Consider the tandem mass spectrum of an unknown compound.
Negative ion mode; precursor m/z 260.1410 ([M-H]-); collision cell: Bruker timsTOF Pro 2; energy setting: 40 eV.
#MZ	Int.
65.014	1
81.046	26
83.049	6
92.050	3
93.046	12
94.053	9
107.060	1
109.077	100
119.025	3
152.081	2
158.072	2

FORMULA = C14H19N3O2
SMILES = Cc1ccc(C(C)NC(=O)c2cc(C(C)C)[nH]n2)o1
